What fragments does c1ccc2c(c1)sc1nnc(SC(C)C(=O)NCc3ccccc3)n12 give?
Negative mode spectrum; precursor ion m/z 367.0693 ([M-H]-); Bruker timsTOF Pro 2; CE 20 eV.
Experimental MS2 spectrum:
367.0694 100 C18H15N4OS2-
276.0148 73 C11H8N4OS2-
205.9853 62 C8H4N3S2-
192.0496 15 C10H10NOS-
174.0135 21 C8H4N3S-
148.0092 4
CCS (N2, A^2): 190.9
